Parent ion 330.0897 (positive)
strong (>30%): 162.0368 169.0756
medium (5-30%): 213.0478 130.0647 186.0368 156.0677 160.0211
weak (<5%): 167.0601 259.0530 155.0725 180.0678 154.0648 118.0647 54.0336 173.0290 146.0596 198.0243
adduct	[M+H]+
neutral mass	329.0834
formula	C16H15N3O3S
fragments	213.0478 C12H9N2S+, 130.0647 C9H8N+
smiles	COC(=O)CNC(=O)c1csc(-c2cc3ccccc3n2C)n1
instrument	Orbitrap ID-X
collision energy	NCE 60
